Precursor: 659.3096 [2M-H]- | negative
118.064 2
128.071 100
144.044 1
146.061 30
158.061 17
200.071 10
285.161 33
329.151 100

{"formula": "C18H22N2O4", "smiles": "CC1(C(=O)O)CCN(C(=O)CCC2Cc3ccccc3NC2=O)C1", "name": "3-methyl-1-[3-(2-oxo-1,2,3,4-tetrahydroquinolin-3-yl)propanoyl]pyrrolidine-3-carboxylic acid", "instrument": "Bruker timsTOF Pro 2", "collision_energy": "60 eV", "ccs": "239.9"}
